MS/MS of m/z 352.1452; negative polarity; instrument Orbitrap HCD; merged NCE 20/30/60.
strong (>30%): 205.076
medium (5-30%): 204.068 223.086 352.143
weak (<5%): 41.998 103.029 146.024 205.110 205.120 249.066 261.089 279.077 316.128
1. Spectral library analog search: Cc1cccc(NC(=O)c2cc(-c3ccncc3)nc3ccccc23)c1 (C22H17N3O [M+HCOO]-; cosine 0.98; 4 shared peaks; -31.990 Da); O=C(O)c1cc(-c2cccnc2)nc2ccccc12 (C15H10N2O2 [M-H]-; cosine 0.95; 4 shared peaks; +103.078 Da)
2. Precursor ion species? [M-H]-
3. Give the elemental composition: C23H19N3O
4. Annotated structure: c1cccc2c(C(=O)NCCc3ccccc3)cc(-c3cccnc3)nc12
